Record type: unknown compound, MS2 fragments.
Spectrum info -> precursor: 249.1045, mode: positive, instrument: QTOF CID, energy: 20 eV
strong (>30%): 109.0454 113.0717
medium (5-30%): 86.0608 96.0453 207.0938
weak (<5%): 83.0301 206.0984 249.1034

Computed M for [M+H]+: 249.1045 - 1.0073 = 248.0972
Taking C13H13FN2O2 from the 16 candidates at 10 ppm (+4.5 ppm error, RDBE 8).
What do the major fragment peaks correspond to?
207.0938 C11H12FN2O+, loss of C2H2O
113.0717 C5H9N2O+, loss of C8H5FO
109.0454 C7H6F+, loss of C6H8N2O2; fluorobenzyl
We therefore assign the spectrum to Cc1noc(C)c1NC(=O)Cc1ccccc1F, a compound of formula C13H13FN2O2.
